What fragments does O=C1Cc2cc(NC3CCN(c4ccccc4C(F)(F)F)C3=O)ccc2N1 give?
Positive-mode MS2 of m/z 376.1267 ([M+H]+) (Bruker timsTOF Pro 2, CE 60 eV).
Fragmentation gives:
>30% at m/z 119.061 / 120.069 [C7H8N2+] / 148.064 [C8H8N2O+].
5-30% at m/z 105.046 / 127.036 / 154.047 [C8H6F2N+].
<5% at m/z 80.050 / 92.050 [C6H6N+] / 93.058 / 130.066 [C9H8N+] / 132.045 / 133.052 [C8H7NO+] / 147.092 [C9H11N2+] / 175.087.
